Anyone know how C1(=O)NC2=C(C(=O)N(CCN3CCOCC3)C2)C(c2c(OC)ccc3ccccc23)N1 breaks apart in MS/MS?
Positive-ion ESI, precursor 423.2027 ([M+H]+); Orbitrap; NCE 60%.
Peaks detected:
114.0913:66 125.0345:22 137.0345:86 137.0709:35 150.0299:40 150.0662:26 178.0612:999 180.0769:21 261.1027:59
